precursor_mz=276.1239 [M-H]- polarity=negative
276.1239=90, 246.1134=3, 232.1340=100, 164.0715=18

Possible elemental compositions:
C15H19NO4 (-0.8 ppm), C8H16F5N5 (-5.1 ppm), C6H18F3N7S (+5.5 ppm), C13H18F3NO2 (+8.0 ppm), C13H24FNS2 (-8.1 ppm); 16 CHNOPSFCl formulas within 10 ppm
What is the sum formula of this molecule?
C15H19NO4
What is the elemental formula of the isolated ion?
C15H18NO4-
Which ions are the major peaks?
232.1340 C14H18NO2-, 164.0715 C9H10NO2-
Substructures:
carboxylic acid, amide, methoxy, benzene ring, pyrrolidine
Assigned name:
1-(3-methoxy-4-methylbenzoyl)-3-methylpyrrolidine-3-carboxylic acid
Suggested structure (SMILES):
COc1cc(C(=O)N2CCC(C)(C(=O)O)C2)ccc1C
MS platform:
Bruker timsTOF Pro 2
CE:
20 eV
CCS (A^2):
168.3
